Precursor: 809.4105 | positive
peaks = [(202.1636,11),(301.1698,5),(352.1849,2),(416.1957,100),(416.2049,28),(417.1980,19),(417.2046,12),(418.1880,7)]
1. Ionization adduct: [2M+Na]+
2. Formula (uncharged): C20H31N3O3S
3. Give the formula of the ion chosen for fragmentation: C40H62N6NaO6S2+
4. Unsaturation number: 7
5. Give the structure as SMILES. CC(CNC(=O)CC1(CS(C)(=O)=O)CC1)N1CCN(c2ccccc2)CC1
6. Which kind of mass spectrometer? Bruker timsTOF Pro 2
7. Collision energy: 20/40/60 eV combined
